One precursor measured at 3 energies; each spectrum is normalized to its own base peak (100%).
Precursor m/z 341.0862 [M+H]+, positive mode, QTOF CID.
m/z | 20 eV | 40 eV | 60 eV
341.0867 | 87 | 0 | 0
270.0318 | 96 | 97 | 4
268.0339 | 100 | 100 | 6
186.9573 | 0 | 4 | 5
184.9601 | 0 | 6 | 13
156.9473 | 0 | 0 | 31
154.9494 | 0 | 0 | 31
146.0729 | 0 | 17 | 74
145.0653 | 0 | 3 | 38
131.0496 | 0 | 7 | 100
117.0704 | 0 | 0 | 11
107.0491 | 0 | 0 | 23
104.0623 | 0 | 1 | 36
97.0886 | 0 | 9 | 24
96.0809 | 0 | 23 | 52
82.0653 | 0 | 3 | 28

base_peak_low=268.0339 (C12H15BrNO+); base_peak_high=131.0496 (C9H7O+)
1. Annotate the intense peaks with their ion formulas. 268.0339 C12H15BrNO+, 184.9601 C7H6BrO+, 154.9494 C6H4Br+, 146.0729 C10H10O+, 145.0653 C10H9O+, 131.0496 C9H7O+, 117.0704 C9H9+, 107.0491 C7H7O+
2. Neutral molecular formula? C15H21BrN2O2
3. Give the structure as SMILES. CNC(=O)CCN1CCC(Oc2cccc(Br)c2)CC1
